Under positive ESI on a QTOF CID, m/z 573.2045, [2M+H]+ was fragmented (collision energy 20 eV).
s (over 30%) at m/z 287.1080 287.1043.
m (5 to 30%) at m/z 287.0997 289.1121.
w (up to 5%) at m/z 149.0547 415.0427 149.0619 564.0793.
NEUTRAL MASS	286.0987
FORMULA	C12H18N2O4S
GROUPS	amide, methoxy, sulfonamide, benzene ring
SMILES	COCc1ccc(C(=O)NCCNS(C)(=O)=O)cc1
